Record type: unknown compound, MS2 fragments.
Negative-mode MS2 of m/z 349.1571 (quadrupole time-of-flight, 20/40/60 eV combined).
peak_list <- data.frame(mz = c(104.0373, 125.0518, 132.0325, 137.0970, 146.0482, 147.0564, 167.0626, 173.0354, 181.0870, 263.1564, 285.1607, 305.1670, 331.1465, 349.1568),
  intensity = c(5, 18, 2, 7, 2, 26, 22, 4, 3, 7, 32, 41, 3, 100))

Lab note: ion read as [M-H]-, so M = 349.1571 + 1.0073 = 350.1644 Da.
Of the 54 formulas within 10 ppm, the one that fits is C18H23FN2O4 (+0.5 ppm, RDBE 8).
Can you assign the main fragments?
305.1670 C17H22FN2O2-, loss of carbon dioxide (CO2)
285.1607 C17H21N2O2-, loss of CHFO2
263.1564 C15H20FN2O-, loss of C3H2O3
167.0626 C8H8FN2O-, loss of C10H14O3
147.0564 C8H7N2O-, loss of C10H15FO3
137.0970 C9H13O-, loss of C9H9FN2O3
125.0518 C6H6FN2-, loss of C12H16O4
Annotation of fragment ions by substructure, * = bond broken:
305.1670 *CC1(CC(=O)Nc2ccc(F)c(NC(C)=O)c2)CCCCC1
285.1607 *CC1(CC(=O)Nc2ccc(*)c(NC(C)=O)c2)CCCCC1
263.1564 *CC1(CC(=O)Nc2ccc(F)c(N*)c2)CCCCC1
167.0626 *Nc1ccc(F)c(NC(C)=O)c1
The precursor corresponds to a C18H23FN2O4 species with structure c1cc(F)c(NC(C)=O)cc1NC(=O)CC1(CC(=O)O)CCCCC1.
